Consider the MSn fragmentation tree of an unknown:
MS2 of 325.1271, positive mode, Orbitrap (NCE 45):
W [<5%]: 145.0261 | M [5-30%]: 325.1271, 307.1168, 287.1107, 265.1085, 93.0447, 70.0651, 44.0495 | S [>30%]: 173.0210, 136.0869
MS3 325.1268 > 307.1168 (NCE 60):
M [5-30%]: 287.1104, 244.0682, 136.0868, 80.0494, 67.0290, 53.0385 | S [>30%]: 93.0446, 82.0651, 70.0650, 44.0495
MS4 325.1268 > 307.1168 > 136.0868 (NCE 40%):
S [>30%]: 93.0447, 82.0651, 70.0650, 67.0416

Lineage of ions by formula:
C15H16F3N4O+ -(H2O)-> C15H14F3N4+ -(C8H4F3N)-> C7H10N3+
ADDUCT: [M+H]+
FORMULA: C15H15F3N4O
SMILES: CN(C)c1ccnc(CNC(=O)c2ccccc2C(F)(F)F)n1
